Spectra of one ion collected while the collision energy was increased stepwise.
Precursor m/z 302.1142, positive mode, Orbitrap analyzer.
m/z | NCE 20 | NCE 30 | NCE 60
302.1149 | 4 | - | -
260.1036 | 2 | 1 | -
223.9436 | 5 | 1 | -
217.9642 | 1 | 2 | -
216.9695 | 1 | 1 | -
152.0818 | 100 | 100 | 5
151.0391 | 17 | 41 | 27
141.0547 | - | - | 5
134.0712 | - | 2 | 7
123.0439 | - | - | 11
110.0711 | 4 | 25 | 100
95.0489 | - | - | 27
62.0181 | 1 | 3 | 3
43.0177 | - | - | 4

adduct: [M+H]+
formula: C15H15N3O4
smiles: COc1ccc(Oc2ncccc2NC(C)=O)c(C(N)=O)c1
name: 2-{[3-(acetylamino)-2-pyridinyl]oxy}-5-methoxybenzamide
